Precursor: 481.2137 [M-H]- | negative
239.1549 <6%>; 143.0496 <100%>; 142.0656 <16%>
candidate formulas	C30H30N2O4 (+0.9 ppm), C18H34N4O11 (-3.0 ppm), C21H37Cl2FN4O3 (-3.5 ppm); 120 CHNOPSFCl formulas within 5 ppm
formula	C30H30N2O4
fragments	239.1549 C16H19N2-; 143.0496 C10H7O-
smiles	O=C(COc1ccc2ccccc2c1)NC1CCCCC1NC(=O)COc1ccc2ccccc2c1
name	2-(2-naphthyloxy)-N-(2-{[(2-naphthyloxy)acetyl]amino}cyclohexyl)acetamide
instrument	Orbitrap ID-X
collision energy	NCE 60%
